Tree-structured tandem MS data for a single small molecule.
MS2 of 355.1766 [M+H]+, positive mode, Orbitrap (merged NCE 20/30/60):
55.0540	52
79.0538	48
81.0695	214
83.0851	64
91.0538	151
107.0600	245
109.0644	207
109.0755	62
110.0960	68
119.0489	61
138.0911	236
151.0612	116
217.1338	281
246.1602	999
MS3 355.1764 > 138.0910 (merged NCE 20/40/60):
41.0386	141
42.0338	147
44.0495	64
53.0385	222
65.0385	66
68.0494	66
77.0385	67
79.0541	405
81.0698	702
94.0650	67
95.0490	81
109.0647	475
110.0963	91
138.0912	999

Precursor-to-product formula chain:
C19H23N4O3+ -(C11H11N3O2)-> C8H12NO+
formula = C19H22N4O3
smiles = Cc1oncc1C(=O)Nc1ccc(NC(=O)C2CC23CCNCC3)cc1
